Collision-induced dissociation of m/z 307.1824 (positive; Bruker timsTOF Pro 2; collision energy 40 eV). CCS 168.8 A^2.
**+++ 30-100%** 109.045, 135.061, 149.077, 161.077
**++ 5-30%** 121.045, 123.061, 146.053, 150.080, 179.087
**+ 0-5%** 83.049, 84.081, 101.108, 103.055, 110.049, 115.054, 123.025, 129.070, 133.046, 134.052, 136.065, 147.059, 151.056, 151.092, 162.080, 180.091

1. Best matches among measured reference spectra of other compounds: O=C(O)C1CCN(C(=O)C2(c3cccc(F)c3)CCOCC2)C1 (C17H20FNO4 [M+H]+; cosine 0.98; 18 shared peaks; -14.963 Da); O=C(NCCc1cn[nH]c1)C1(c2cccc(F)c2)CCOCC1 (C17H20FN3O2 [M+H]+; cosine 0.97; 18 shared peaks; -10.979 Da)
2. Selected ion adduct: [M+H]+
3. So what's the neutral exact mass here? 306.1744
4. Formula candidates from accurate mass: C10H23FN8S (+0.3 ppm), C14H24F2N2O3 (-1.2 ppm), C17H23FN2O2 (+2.5 ppm), C12H24ClFN6 (+5.3 ppm), C10H20F2N8O (+7.5 ppm); 17 CHNOPSFCl formulas within 10 ppm
5. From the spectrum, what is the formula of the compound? C17H23FN2O2
6. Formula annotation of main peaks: 161.077 C11H10F+; 149.077 C10H10F+; 135.061 C9H8F+; 123.061 C8H8F+; 109.045 C7H6F+
7. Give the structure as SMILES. NCC1CCN(C(=O)C2(c3cccc(F)c3)CCOCC2)C1
